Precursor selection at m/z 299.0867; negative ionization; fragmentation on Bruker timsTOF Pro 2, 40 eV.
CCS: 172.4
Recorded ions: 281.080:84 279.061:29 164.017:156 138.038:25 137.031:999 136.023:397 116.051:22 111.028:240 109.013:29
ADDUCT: [M-H]-
FORMULA: C16H16N2O2S
SMILES: C(=O)(Nc1sc2c(c1C(N)=O)CCC2)c1ccccc1C
